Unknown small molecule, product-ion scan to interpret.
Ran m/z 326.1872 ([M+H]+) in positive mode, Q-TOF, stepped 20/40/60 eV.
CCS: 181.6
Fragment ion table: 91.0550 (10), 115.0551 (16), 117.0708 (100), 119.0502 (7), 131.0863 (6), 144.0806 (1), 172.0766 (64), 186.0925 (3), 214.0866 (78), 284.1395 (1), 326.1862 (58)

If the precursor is [M+H]+, then M = 326.1872 - 1.0073 = 325.1799 Da.
Only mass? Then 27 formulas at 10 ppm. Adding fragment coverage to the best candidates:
C12H23N9S +0.6 ppm, 69%
C19H23N3O2 +2.8 ppm, 100%
C14H24ClN7 +5.4 ppm, 100%
C12H20FN9O +7.5 ppm, 100%
The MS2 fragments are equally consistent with C19H23N3O2 and with C14H24ClN7; C19H23N3O2 is the formula (+2.8 ppm, RDBE 10).
Fragment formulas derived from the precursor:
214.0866 C13H12NO2+, loss of C6H12N2
172.0766 C11H10NO+, loss of C8H14N2O
91.0550 C7H7+, loss of C12H17N3O2
The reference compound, Cc1ccc(-c2cnc(CCC(=O)N(CCC#N)C(C)C)o2)cc1, has the formula C19H23N3O2.
